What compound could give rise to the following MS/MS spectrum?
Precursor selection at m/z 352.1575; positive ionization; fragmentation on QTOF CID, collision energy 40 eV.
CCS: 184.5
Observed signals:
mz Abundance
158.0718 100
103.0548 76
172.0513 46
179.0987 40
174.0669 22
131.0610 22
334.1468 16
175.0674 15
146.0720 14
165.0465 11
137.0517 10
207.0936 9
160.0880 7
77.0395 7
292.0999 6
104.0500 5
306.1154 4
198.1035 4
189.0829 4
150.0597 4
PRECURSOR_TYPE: [M+H]+
Give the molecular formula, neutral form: C19H18FN5O
Compound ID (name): N-[2-fluoro-6-(pyrrolidin-1-yl)phenyl]-1-phenyl-1H-1,2,4-triazole-3-carboxamide
Annotation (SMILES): O=C(Nc1c(F)cccc1N1CCCC1)c1ncn(-c2ccccc2)n1
